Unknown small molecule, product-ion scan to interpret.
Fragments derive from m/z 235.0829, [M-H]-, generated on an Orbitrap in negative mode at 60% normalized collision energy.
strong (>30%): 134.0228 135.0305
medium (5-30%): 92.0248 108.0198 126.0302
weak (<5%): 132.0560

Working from [M-H]-: M = 235.0829 + 1.0073 = 236.0902 Da.
Tolerance 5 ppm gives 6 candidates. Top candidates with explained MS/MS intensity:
C5H12F4N4O2 +2.3 ppm, 18%
C8H14F2N4S -2.3 ppm, 14%
C10H12N4O3 -3.2 ppm, 100%
The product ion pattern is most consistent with C10H12N4O3 (mass error -3.2 ppm, RDBE 7).
Diagnostic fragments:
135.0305 C5H3N4O-, loss of C5H8O2
134.0228 C5H2N4O-, loss of C5H9O2
Class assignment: Purine nucleosides / Purine 2,3-dideoxyribonucleosides
The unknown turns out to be didanosine; its formula is C10H12N4O3 and its SMILES is O=c1nc[nH]c2c1ncn2C1CCC(CO)O1.
Similar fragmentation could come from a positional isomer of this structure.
